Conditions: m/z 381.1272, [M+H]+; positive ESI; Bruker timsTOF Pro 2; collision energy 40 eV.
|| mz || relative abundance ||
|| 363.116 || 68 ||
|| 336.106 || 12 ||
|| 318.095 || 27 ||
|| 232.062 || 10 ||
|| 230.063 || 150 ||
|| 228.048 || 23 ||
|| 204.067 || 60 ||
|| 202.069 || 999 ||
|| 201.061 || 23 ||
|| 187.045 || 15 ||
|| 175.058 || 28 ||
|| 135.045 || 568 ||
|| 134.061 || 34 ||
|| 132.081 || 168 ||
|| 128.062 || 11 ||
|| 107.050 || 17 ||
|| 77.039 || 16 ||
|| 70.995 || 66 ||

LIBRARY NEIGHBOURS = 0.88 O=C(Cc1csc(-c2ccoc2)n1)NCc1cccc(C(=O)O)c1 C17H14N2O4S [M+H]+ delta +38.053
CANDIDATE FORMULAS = C21H20N2O3S (+1.2 ppm), C13H21F5N2O3S (+1.6 ppm), C12H27Cl2FN4O2S (-4.4 ppm), C17H16N8OS (+8.3 ppm), C16H18ClFN6O2 (+9.3 ppm); 147 CHNOPSFCl formulas within 10 ppm
FORMULA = C21H20N2O3S
FRAGMENTS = 363.116 C21H19N2O2S+; 230.063 C13H12NOS+; 202.069 C12H12NS+; 135.045 C8H7O2+; 134.061 C8H8NO+; 132.081 C9H10N+
NEUTRAL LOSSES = H2O (water) to 363.116
GROUPS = carboxylic acid; amide; benzene ring; thiazole
NAME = 3-({2-[2-(2,4-dimethylphenyl)-1,3-thiazol-4-yl]acetamido}methyl)benzoic acid
SMILES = Cc1ccc(-c2nc(CC(=O)NCc3cccc(C(=O)O)c3)cs2)c(C)c1
